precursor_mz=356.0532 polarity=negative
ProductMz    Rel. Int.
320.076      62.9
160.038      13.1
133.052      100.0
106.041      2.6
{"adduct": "[M+Cl]-", "formula": "C14H10F3N5O", "precursor_ion": "C14H10ClF3N5O-", "smiles": "O=C(Nc1cccc(C(F)(F)F)c1)Nc1cccn2ncnc12", "name": "3-{[1,2,4]TRIAZOLO[1,5-A]PYRIDIN-8-YL}-1-[3-(TRIFLUOROMETHYL)PHENYL]UREA", "instrument": "Orbitrap ID-X", "collision_energy": "NCE 15/20/60 merged"}
